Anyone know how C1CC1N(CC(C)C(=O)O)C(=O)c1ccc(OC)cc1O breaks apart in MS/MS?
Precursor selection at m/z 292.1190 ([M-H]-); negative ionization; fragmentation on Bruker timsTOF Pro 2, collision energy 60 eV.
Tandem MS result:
> 80.027 28 [C5H4O-];
> 87.045 2 [C4H7O2-];
> 91.020 29 [C6H3O-];
> 108.022 100 [C6H4O2-];
> 109.030 4 [C6H5O2-];
> 123.044 2 [C7H7O2-];
> 133.016 3;
> 135.009 32 [C7H3O3-];
> 136.017 39 [C10H2N-];
> 162.019 7 [C8H4NO3-];
> 163.040 6 [C9H7O3-];
> 176.033 5 [C9H6NO3-];
> 190.049 2 [C10H8NO3-]
Collision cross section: 167.2
